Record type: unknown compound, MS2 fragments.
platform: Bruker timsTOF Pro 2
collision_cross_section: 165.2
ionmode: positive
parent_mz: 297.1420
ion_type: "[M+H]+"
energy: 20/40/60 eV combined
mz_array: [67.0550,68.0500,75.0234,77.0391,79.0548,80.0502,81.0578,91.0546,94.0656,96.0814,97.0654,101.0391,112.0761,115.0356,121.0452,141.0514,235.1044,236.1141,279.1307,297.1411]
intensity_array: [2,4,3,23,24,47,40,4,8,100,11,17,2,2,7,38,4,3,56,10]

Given [M+H]+, one obtains M = 297.1420 - 1.0073 = 296.1347 Da.
Candidates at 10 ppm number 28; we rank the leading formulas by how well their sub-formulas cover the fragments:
C15H18F2N2O2 +3.7 ppm, 87%
C11H25N2O3PS +8.0 ppm, 81%
C18H17FN2O +7.5 ppm, 76%
C10H16N8O3 +0.6 ppm, 75%
C14H20N2O5 -8.4 ppm, 69%
m/z 121.0452: C8H6F+ (C15H18F2N2O2); unassigned (C11H25N2O3PS).
The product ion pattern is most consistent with C15H18F2N2O2 (mass error +3.7 ppm, RDBE 7).
Fragment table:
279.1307 C15H17F2N2O+, loss of water (H2O)
141.0514 C8H7F2+, loss of C7H12N2O2
101.0391 C8H5+, loss of C7H14F2N2O2
97.0654 C6H9O+, loss of C9H10F2N2O
96.0814 C6H10N+, loss of C9H9F2NO2
81.0578 C5H7N+, loss of C10H12F2NO2
77.0391 C6H5+, loss of C9H14F2N2O2; phenyl
Interpreted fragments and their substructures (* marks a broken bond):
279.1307 *C1(C2CC2)CN(C(=O)NCCc2cccc(F)c2F)C1
141.0514 *CCc1cccc(F)c1F
97.0654 *CC(O)(C*)C1CC1
96.0814 *N1CC(*)(C2CC2)C1
With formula C15H18F2N2O2, the structure that explains the spectrum is O=C(NCCc1cccc(F)c1F)N1CC(O)(C2CC2)C1.
